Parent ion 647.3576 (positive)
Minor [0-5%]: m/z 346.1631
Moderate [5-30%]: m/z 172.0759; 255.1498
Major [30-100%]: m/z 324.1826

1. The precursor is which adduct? [2M+H]+
2. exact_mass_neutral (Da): 323.1746
3. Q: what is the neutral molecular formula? C18H21N5O
4. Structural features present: amide; benzene ring; indole; pyrrolidine
5. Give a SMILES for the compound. CCn1cc(C(=O)N2CCCC2Cn2ccnn2)c2ccccc21
6. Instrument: Bruker timsTOF Pro 2
7. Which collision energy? 20 eV
8. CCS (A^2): 241.9
